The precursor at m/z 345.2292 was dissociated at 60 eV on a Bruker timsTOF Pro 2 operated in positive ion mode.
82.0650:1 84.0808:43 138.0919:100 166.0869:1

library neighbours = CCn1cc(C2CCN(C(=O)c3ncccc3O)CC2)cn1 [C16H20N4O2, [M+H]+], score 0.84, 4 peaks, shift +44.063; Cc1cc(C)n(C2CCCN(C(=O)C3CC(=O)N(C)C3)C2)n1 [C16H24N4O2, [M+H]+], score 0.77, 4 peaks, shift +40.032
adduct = [M+H]+
formula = C19H28N4O2
fragments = 138.0919 C8H12NO+, 84.0808 C5H10N+
groups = amide, lactam, pyrrolidine, pyrazole
smiles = Cc1cc(C)n(CC2CCCN2C(=O)C2CC(=O)N(CC3CC3)C2)n1
name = 1-(cyclopropylmethyl)-4-{2-[(3,5-dimethyl-1H-pyrazol-1-yl)methyl]pyrrolidine-1-carbonyl}pyrrolidin-2-one
